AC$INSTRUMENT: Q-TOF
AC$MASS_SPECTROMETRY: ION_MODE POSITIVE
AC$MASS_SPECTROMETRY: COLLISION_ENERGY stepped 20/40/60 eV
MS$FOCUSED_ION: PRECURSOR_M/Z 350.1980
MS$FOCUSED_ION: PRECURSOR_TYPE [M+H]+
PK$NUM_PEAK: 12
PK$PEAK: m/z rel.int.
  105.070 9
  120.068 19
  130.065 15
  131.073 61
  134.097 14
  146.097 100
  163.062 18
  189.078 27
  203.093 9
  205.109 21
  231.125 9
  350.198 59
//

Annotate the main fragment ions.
189.078 C9H9N4O+; 146.097 C10H12N+; 131.073 C9H9N+
Which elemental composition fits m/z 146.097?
C10H12N+
Give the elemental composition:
C20H23N5O
RDB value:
12
Detected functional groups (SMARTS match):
aniline nitrogen, benzene ring, pyridine
Which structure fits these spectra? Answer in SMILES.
CC(C)c1noc(-c2ccnc(N3CCN(C)c4ccccc4C3)c2)n1
